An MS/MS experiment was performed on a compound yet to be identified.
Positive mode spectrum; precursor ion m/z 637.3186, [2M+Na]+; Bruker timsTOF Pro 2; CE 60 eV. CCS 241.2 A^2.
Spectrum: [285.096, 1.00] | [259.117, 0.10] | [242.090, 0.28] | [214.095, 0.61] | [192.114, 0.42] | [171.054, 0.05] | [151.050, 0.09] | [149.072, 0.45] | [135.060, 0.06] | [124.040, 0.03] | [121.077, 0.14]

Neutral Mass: 307.1644
Precursor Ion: C28H42N10NaO6+
Fragments: 285.096 C12H14N4NaO3+; 214.095 C10H13N3NaO+; 149.072 C8H9N2O+
Formula: C14H21N5O3
Rdbe: 7
Groups: amide, tertiary amine, urea, pyridine
Smiles: CCNC(=O)NC(=O)CN(C)CC(=O)Nc1cccc(C)n1
